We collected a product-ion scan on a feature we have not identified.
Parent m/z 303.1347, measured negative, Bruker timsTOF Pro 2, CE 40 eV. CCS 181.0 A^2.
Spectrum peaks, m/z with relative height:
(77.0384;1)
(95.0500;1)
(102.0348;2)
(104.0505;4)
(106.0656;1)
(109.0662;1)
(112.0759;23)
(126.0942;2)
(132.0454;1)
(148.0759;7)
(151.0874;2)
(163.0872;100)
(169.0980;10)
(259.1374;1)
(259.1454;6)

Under [M-H]-, neutral M equals 303.1347 + 1.0073 = 304.1420 Da.
My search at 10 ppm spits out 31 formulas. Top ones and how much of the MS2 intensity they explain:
C16H20N2O4 -1.1 ppm, 99%
C10H21N6O3P +2.3 ppm, 99%
C9H20N8O2S -3.3 ppm, 100%
C9H17FN8O3 +4.0 ppm, 99%
Tie-break: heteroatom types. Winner C16H20N2O4 (-1.1 ppm, RDBE 8); runner-up C9H20N8O2S needs more element kinds.
So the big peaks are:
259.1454 C15H19N2O2-, loss of carbon dioxide (CO2)
169.0980 C8H13N2O2-, loss of C8H6O2
163.0872 C9H11N2O-, loss of C7H8O3
148.0759 C9H10NO-, loss of C7H9NO3
112.0759 C6H10NO-, loss of C10H9NO3
104.0505 C7H6N-, loss of C9H13NO4
Correct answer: O=C(CN1CCCCCC1=O)NCc1cccc(C(=O)O)c1 with formula C16H20N2O4
